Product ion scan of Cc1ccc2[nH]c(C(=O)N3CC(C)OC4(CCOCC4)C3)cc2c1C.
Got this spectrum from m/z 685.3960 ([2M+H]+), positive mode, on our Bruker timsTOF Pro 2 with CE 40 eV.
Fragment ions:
116.1076 132 C6H14NO+
172.0747 118
343.2006 999
